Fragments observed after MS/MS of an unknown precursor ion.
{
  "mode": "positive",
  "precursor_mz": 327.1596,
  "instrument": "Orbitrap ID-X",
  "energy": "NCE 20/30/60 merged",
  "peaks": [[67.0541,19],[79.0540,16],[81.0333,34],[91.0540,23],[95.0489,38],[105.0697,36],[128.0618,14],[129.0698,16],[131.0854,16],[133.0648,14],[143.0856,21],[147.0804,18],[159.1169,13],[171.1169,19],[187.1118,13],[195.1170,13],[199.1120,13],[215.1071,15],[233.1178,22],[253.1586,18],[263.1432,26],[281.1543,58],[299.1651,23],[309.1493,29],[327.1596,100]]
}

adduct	[M+H-2H2O]+
formula	C20H26O6
smiles	CC1CC(O)C2(CO)C(CO)=CCCC2C12CC(c1ccoc1)OC2=O
